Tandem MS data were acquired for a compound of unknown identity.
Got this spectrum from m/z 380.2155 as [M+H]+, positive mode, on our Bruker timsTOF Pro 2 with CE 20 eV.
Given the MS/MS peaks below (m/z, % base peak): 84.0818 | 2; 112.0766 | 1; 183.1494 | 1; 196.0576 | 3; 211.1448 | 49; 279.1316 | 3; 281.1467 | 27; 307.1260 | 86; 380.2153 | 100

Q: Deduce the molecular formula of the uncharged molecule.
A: C20H27F2N3O2
Q: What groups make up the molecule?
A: amide; urea; benzene ring; piperidine; aryl fluoride
Q: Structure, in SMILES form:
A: CC(C)CNC(=O)N1CCCC(C(=O)N2CCc3c(F)cc(F)cc3C2)C1
Q: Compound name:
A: 3-(5,7-difluoro-1,2,3,4-tetrahydroisoquinoline-2-carbonyl)-N-(2-methylpropyl)piperidine-1-carboxamide
